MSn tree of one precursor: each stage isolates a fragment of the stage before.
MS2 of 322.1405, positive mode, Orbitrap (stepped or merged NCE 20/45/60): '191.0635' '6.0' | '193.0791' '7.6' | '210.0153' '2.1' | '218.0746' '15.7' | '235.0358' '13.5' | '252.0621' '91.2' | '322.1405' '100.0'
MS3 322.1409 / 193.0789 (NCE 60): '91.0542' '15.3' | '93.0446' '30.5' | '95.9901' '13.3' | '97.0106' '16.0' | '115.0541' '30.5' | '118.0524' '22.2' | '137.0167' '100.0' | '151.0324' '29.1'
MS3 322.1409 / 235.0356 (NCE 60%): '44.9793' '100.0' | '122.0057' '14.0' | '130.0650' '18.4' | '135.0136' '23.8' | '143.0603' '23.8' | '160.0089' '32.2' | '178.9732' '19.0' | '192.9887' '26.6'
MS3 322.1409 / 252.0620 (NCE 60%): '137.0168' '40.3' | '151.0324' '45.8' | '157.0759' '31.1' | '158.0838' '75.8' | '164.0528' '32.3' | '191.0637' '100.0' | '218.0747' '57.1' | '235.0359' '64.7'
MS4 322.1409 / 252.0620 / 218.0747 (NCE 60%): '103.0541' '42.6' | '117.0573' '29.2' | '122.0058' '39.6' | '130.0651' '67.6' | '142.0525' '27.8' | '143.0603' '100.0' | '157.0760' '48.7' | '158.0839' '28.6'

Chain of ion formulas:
C16H24N3S2+, minus C5H13N gives C11H11N2S2+
C16H24N3S2+, minus C5H10 gives C11H14N3S2+, minus H2S gives C11H12N3S+
1. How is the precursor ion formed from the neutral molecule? [M+H]+
2. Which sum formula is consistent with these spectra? C16H23N3S2
3. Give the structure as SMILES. Nc1nc(SCCC(C)C)nc2sc3c(c12)CCC(C)C3
